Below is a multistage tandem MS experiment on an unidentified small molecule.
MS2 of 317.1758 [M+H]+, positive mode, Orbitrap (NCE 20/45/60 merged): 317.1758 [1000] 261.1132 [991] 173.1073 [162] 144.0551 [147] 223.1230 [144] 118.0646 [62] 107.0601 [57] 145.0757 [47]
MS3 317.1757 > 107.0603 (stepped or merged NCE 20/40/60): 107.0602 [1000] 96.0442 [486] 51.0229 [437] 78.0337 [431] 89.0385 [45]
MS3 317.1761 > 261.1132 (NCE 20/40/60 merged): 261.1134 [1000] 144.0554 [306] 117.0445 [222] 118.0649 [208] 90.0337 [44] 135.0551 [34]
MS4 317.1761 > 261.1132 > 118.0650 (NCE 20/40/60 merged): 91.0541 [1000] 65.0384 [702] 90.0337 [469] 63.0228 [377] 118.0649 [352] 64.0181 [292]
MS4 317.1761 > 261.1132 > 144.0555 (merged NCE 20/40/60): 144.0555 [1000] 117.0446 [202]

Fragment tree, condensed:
C20H21N4+ -(C4H8)-> C16H13N4+
1. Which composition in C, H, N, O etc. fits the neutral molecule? C20H20N4
2. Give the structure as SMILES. CCCCn1c(-c2cccc(C)c2)nc2nc3ccccc3nc21
3. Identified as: 1-butyl-2-(3-methylphenyl)-1H-imidazo[4,5-b]quinoxaline
